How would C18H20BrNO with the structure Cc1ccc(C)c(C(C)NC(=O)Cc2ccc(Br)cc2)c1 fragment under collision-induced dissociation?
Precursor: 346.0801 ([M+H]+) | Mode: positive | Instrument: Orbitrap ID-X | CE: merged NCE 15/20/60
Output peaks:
big peaks, > 30 %: m/z 133.1009; 213.9862
mid-size peaks, 5–30 %: m/z 105.0696; 168.9648; 131.0854; 240.0018
small peaks, ≤ 5 %: m/z 44.0493; 91.0539; 346.0801; 118.0775; 115.0540
